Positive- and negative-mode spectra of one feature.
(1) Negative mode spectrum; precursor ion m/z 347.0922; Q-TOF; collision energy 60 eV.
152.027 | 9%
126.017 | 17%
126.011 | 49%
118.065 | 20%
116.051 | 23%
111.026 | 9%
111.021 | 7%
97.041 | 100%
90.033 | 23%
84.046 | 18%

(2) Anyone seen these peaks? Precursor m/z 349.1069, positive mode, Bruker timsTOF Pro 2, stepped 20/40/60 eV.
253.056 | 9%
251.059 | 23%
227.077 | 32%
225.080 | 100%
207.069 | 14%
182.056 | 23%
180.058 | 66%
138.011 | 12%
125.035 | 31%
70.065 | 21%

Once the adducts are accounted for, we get 348.0995 from 347.0922 as [M-H]-; 348.0996 from 349.1069 as [M+H]+.
{"formula": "C16H17ClN4O3", "fragments": "from the [M+H]+ precursor, 251.059 C12H12ClN2O2+, 225.080 C11H14ClN2O+, 180.058 C10H11ClN+, 125.035 C5H5N2O2+, 70.065 C4H8N+", "smiles": "Cc1cc(NC(=O)NC2CCCN(c3ccccc3Cl)C2=O)on1"}
